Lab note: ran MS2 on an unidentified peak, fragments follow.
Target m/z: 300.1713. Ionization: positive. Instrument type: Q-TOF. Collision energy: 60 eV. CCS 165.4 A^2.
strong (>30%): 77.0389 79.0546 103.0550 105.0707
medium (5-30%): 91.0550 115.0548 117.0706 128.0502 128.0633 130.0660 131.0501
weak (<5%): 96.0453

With [M+H]+ as the ion type, we get M = 300.1713 - 1.0073 = 299.1640.
Candidates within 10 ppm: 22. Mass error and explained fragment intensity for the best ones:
C10H21N9S -0.1 ppm, 92%
C17H21N3O2 +2.2 ppm, 100%
C12H22ClN7 +5.0 ppm, 86%
C10H18FN9O +7.3 ppm, 95%
C12H19F2N7 -9.9 ppm, 92%
Fragments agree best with C17H21N3O2, which has 9 rings plus double bonds and a +2.2 ppm error.
Proposed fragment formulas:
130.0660 C9H8N+, loss of C8H14N2O2
128.0502 C9H6N+, loss of C8H16N2O2
105.0707 C8H9+, loss of C9H13N3O2
103.0550 C8H7+, loss of C9H15N3O2
91.0550 C7H7+, loss of C10H15N3O2; benzyl/tropylium
79.0546 C6H7+, loss of C11H15N3O2
77.0389 C6H5+, loss of C11H17N3O2; phenyl
Each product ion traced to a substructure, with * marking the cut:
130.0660 *CN(*)CCc1ccccc1
105.0707 *CCc1ccccc1
103.0550 *CCc1ccccc1
91.0550 *Cc1ccccc1
ID: C=CCN(CCc1ccccc1)C(=O)NCc1cc(C)on1  FORMULA: C17H21N3O2
